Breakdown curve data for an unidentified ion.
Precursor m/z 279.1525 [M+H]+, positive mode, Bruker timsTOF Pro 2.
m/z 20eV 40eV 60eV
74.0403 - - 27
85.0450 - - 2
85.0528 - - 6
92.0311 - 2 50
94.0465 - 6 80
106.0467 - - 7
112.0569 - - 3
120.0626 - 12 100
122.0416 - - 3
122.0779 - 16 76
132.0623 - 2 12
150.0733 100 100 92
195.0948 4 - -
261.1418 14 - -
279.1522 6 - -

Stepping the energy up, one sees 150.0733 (C6H10F2NO+) lose its lead to 120.0626 (C5H8F2N+).
{"formula": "C12H20F2N2O3", "smiles": "CC1(O)CC(NC(=O)C2COCCN2CC(F)F)C1", "name": "4-(2,2-difluoroethyl)-N-[(1r,3s)-3-hydroxy-3-methylcyclobutyl]morpholine-3-carboxamide"}
